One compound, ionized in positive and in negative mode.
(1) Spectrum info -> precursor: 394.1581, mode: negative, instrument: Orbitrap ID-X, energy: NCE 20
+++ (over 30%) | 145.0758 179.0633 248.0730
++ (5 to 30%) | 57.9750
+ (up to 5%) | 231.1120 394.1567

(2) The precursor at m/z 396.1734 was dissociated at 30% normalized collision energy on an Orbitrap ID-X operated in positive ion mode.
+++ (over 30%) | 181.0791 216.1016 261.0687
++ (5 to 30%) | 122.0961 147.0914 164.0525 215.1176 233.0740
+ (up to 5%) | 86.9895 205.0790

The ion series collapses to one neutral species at 395.1654 from 394.1581 as [M-H]-, 395.1661 from 396.1734 as [M+H]+.
{"formula": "C22H25N3O2S", "fragments": "from the [M+H]+ precursor, 261.0687 C13H13N2O2S+; 233.0740 C12H13N2OS+; 216.1016 C13H14NO2+; 215.1176 C13H15N2O+; 181.0791 C9H13N2S+", "smiles": "Cc1cc(C)c(NC(=O)CC2SC(Nc3ccc(C)c(C)c3)=NC2=O)c(C)c1"}
